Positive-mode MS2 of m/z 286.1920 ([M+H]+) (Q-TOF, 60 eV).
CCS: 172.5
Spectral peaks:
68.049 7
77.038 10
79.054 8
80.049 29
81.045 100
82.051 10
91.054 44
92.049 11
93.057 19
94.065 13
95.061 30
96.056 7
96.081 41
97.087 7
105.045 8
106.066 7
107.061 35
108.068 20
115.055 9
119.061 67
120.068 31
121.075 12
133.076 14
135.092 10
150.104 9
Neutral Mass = 285.1841
Precursor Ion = C17H24N3O+
Fragments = 119.061 C7H7N2+; 107.061 C6H7N2+; 96.081 C6H10N+; 91.054 C7H7+; 81.045 C4H5N2+
Formula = C17H23N3O
Rdbe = 8
Groups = tertiary amine, benzene ring, piperidine, pyrazole
Smiles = O(CCN1CCCC(c2ccn[nH]2)C1)c1cccc(C)c1
